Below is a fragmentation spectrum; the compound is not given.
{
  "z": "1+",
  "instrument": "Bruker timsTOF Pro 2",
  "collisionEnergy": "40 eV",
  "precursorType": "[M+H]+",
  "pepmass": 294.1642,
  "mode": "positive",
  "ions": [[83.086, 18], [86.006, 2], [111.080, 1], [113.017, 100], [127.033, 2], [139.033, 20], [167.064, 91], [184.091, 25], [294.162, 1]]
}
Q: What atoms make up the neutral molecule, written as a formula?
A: C15H23N3OS
Q: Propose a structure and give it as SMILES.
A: C(=O)(NC1CCN(c2nccs2)CC1)C1CC(C)(C)C1
